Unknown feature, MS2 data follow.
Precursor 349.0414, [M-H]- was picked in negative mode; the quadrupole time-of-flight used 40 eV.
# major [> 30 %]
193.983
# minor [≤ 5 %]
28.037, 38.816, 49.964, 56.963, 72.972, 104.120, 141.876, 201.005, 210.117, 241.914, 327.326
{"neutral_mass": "350.0492", "precursor_ion": "C16H14ClN2O3S-", "fragments": "193.983 C9H5ClNS-", "formula": "C16H15ClN2O3S", "rdbe": "10", "groups": "carboxylic acid, amide, benzene ring, piperidine, thiazole, aryl chloride", "smiles": "O=C(O)C1CCN(C(=O)c2cnc(-c3ccccc3Cl)s2)CC1"}
